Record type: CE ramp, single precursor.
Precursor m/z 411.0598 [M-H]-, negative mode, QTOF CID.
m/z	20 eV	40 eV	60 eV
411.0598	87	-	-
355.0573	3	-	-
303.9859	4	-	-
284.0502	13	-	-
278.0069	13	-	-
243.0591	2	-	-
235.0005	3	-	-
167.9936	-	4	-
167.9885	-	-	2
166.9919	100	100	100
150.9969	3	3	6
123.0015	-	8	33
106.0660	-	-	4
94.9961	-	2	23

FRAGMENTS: 166.9919 C6H3N2O2S-, 123.0015 C5H3N2S-, 94.9961 C5H3S-
FORMULA: C19H16N4O3S2
SMILES: Cc1ccc(NC(=O)Cc2nc(Cn3nc(-c4cccs4)oc3=O)cs2)cc1
